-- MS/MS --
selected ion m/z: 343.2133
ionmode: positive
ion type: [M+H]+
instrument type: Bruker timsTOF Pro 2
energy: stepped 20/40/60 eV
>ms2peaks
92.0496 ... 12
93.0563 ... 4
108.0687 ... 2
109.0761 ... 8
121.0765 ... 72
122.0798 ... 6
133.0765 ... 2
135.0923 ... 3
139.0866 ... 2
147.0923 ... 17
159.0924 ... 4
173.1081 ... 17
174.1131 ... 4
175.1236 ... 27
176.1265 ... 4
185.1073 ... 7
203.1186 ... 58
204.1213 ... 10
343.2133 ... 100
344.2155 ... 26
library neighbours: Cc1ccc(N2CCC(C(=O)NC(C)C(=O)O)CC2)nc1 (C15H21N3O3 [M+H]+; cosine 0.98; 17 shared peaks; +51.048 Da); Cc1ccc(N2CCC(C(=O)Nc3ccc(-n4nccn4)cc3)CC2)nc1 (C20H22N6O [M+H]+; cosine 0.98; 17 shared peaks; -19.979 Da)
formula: C19H26N4O2
precursor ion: C19H27N4O2+
groups: amide; lactam; pyridine; piperidine; piperazine
smiles: Cc1ccc(N2CCC(C(=O)N3CCN(C4CC4)C(=O)C3)CC2)nc1
